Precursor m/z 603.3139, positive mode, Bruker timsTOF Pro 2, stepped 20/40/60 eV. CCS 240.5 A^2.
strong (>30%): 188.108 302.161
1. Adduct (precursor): [2M+H]+
2. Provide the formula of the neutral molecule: C15H19N5O2
3. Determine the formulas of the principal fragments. 302.161 C15H20N5O2+, 188.108 C12H14NO+
4. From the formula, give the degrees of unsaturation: 9
5. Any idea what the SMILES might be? C1CCN(c2ccc(C(=O)NCc3n[nH]c(=O)[nH]3)cc2)CC1
